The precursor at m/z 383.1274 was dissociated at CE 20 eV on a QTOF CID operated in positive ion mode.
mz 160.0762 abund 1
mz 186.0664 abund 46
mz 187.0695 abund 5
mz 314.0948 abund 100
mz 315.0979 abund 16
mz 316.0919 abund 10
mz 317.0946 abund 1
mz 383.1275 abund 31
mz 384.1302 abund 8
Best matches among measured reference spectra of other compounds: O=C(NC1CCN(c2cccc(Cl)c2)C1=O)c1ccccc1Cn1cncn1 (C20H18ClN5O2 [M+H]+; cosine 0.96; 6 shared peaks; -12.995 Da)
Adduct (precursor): [M+H]+
Candidate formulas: C16H28FO3PS2 (-0.1 ppm), C11H21F3N2O9 (+0.5 ppm), C20H19ClN4O2 (+1.2 ppm); 149 CHNOPSFCl formulas within 10 ppm
Which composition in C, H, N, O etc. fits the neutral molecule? C20H19ClN4O2
SMILES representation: O=C(c1ccccc1Cn1cncn1)N1CCOC(c2cccc(Cl)c2)C1
